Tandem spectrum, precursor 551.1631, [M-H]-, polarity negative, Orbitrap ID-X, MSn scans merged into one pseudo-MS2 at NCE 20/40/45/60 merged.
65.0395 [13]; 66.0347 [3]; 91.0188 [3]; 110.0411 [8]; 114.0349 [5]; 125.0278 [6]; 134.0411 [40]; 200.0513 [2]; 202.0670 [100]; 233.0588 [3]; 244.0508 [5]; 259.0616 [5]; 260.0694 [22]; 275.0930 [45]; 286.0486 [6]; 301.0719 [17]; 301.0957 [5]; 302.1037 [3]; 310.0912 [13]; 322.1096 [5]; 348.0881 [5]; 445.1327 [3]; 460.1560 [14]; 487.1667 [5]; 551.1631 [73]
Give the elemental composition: C30H22F2N6O3
Top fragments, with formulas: 487.1667 C29H20FN6O-; 302.1037 C17H12N5O-; 275.0930 C16H11N4O-; 202.0670 C12H9FNO-; 114.0349 C8H4N-; 110.0411 C6H5FN-
What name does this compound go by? Merestinib
SMILES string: Cc1ccc(C(=O)Nc2ccc(Oc3cc4cnn(C)c4cc3-c3cn[nH]c3)c(F)c2)c(=O)n1-c1ccc(F)cc1
